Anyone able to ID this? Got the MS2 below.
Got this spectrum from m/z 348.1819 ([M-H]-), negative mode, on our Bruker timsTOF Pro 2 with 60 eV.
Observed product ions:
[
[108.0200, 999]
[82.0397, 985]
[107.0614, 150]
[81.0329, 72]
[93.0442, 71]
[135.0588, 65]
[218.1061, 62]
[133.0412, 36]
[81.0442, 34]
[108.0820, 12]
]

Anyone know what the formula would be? C20H23N5O. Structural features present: amide, benzene ring, imidazole, pyrazole. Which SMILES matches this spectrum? c1cccc2c1CCCC2n1nccc1NC(=O)CCc1cncn1C.
